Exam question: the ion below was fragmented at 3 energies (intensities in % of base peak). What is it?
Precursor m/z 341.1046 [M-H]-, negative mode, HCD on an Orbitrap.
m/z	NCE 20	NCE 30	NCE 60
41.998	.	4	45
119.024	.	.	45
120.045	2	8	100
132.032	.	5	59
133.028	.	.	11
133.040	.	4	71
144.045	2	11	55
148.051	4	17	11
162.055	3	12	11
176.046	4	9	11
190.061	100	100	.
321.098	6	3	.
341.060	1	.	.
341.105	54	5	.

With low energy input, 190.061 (C9H8N3O2-) is the prominent product ion; with high energy input, 120.045 (C7H6NO-) is.
{"fragments": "190.061 C9H8N3O2-, 176.046 C8H6N3O2-, 148.051 C7H6N3O-, 144.045 C9H6NO-, 133.040 C7H5N2O-, 133.028 C6H3N3O-, 132.032 C7H4N2O-, 120.045 C7H6NO-", "formula": "C17H15FN4O3", "smiles": "C(C(=O)Nc1cc(C)ccc1F)n1cc(-c2nnc(C)o2)ccc1=O", "name": "N-(2-FLUORO-5-METHYLPHENYL)-2-[5-(5-METHYL-1,3,4-OXADIAZOL-2-YL)-2-OXO-1,2-DIHYDROPYRIDIN-1-YL]ACETAMIDE"}
